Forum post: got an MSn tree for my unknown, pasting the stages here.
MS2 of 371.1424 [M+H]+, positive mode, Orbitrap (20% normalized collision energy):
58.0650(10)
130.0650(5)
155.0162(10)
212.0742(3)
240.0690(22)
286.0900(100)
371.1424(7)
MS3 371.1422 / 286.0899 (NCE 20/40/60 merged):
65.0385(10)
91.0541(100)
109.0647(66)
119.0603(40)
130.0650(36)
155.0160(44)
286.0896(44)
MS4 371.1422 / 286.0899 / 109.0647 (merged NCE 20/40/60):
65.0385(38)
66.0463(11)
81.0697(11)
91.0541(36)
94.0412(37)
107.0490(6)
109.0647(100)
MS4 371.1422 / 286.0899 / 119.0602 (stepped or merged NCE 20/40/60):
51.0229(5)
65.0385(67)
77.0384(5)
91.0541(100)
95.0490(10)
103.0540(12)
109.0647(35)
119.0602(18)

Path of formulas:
C20H23N2O3S+, minus C4H7NO gives C16H16NO2S+
formula: C20H22N2O3S
smiles: Cc1ccc(S(=O)(=O)N2Cc3ccccc3CC2C(=O)N2CCC2)cc1
